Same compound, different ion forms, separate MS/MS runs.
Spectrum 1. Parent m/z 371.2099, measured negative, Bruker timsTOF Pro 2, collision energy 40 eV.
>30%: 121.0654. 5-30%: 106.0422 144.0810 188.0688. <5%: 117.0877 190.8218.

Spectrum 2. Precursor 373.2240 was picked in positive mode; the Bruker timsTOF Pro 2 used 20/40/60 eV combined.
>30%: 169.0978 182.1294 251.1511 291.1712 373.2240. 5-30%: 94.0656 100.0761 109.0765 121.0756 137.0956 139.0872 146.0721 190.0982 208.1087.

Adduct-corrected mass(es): 372.2172 from 371.2099 as [M-H]-; 372.2167 from 373.2240 as [M+H]+.
Which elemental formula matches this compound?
C20H28N4O3
Fragmentation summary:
from the [M-H]- precursor, 144.0810 C10H10N-; 121.0654 C8H9O-
Proposed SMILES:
Cc1cc(C)cc(OCCNC(=O)N2CCOC(C)(c3cnn(C)c3)C2)c1
